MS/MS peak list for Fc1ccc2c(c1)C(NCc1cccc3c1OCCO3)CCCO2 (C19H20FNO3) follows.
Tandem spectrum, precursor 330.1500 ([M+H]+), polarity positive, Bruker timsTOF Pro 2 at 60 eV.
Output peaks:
77.0387 14 C6H5+
91.0546 8 C7H7+
97.0454 6 C6H6F+
105.0339 8 C7H5O+
109.0453 100 C7H6F+
115.0547 7 C9H7+
125.0403 32 C7H6FO+
149.0605 20
CCS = 174.2
